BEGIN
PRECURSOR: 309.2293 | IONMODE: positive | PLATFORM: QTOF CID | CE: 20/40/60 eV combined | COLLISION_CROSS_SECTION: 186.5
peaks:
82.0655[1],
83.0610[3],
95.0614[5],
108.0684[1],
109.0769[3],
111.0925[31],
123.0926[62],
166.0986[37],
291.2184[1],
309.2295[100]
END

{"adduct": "[M+H]+", "formula": "C16H28N4O2", "groups": "urea; pyrazole", "name": "3-[(3-ethyl-1-methyl-1H-pyrazol-4-yl)methyl]-1-(2,2,5,5-tetramethyloxolan-3-yl)urea", "smiles": "CCc1nn(C)cc1CNC(=O)NC1CC(C)(C)OC1(C)C"}
